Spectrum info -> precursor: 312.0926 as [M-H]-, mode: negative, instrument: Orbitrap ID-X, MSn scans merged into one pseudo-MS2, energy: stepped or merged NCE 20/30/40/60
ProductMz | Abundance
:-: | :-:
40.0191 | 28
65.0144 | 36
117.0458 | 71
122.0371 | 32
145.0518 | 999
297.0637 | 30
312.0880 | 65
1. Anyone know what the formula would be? C15H15N5OS
2. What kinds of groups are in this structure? amide; thiophene; pyrazole
3. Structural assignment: O=C(Cc1ccsc1)NCCn1ccc(-c2cnccn2)n1
